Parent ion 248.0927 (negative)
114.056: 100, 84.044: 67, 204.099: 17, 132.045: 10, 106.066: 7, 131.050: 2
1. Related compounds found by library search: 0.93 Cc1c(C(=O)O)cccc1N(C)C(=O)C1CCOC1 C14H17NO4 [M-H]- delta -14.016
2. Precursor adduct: [M-H]-
3. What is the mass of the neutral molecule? 249.1001
4. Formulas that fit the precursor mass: C13H15NO4 (-0.5 ppm), C8H16ClN5O2 (+2.9 ppm), C14H11N5 (-5.9 ppm), C11H20FNS2 (-8.6 ppm), C11H14F3NO2 (+9.3 ppm); 10 CHNOPSFCl formulas within 10 ppm
5. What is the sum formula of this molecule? C13H15NO4
6. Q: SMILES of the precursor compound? Cc1ccc(NC(=O)C2CCOC2)cc1C(=O)O
7. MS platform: Bruker timsTOF Pro 2
8. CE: 40 eV
9. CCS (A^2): 178.6
